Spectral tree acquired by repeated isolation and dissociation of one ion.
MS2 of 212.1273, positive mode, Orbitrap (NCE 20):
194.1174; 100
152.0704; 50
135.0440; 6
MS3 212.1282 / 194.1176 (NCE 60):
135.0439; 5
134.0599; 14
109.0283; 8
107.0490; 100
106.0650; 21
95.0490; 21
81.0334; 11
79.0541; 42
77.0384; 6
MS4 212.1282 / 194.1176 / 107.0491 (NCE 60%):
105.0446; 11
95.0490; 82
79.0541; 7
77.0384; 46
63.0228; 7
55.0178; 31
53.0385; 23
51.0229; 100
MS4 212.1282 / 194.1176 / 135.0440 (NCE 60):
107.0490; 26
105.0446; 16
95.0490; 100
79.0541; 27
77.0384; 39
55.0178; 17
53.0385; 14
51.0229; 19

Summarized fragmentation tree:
C11H18NO3+, minus H2O gives C11H16NO2+, minus C4H9NO gives C7H7O+
C11H18NO3+, minus H2O gives C11H16NO2+, minus C3H9N gives C8H7O2+
How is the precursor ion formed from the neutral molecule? [M+H]+
Which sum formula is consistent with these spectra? C11H17NO3
Compound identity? Isoproterenol
Output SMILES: CC(C)NCC(O)c1ccc(O)c(O)c1
